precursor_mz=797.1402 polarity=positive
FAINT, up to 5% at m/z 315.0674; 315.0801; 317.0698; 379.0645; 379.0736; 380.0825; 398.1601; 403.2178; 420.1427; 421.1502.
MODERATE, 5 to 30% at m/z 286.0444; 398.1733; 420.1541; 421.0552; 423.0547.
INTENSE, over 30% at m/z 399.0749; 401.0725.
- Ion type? [2M+H]+
- What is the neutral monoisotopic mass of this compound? 398.0667
- Based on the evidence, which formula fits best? C18H17ClF2N2O2S
- Instrument: Bruker timsTOF Pro 2
- Collision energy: 20 eV
- Collision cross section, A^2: 267.4
